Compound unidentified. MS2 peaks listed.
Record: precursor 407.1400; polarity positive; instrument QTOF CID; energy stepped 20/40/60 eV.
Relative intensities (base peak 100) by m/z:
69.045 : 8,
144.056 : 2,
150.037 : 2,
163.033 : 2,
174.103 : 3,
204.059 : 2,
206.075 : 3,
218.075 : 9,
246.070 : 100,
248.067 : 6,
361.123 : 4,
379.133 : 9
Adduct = [M+H]+
Fragments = 246.070 C12H12N3OS+; 218.075 C11H12N3S+; 174.103 C10H12N3+
Formula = C19H18N8OS
Rdbe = 15
Groups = amide, thioether, benzene ring
Smiles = Cc1ccc(-n2c(C)nnc2SCC(=O)Nc2ccc(-n3cnnn3)cc2)cc1
